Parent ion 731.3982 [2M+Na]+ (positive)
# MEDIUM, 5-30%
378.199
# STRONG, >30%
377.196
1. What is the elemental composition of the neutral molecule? C20H26N4O2
2. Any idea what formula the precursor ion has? C40H52N8NaO4+
3. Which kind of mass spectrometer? Bruker timsTOF Pro 2
4. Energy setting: 40 eV
5. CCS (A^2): 272.6
